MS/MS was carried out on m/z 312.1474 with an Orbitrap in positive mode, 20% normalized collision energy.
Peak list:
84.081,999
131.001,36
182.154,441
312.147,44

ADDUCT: [M+H]+
NEUTRAL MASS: 311.1401
FORMULA: C15H22ClN3O2
PRECURSOR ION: C15H23ClN3O2+
SMILES: CC(C)(C)CC(=O)N1CCC(Oc2ncc(Cl)cn2)CC1
